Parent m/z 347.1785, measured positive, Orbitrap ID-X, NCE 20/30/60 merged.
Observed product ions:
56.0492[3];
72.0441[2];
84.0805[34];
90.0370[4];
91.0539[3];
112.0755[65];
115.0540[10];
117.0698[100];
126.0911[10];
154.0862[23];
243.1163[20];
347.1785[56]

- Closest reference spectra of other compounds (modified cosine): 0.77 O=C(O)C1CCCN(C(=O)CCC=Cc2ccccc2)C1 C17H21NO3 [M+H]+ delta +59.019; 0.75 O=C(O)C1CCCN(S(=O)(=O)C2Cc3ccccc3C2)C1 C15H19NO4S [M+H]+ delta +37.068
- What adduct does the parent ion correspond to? [M+H]+
- Exact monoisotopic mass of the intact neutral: 346.1715
- Proposed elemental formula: C19H26N2O2S
- Interpreted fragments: 243.1163 C11H19N2O2S+; 154.0862 C8H12NO2+; 126.0911 C7H12NO+; 117.0698 C9H9+; 115.0540 C9H7+; 112.0755 C6H10NO+; 90.0370 C3H8NS+; 84.0805 C5H10N+
- What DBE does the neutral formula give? 8
- Proposed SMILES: CC(=O)N1CCC(C(=O)N2CCSC(c3ccccc3)CC2)CC1
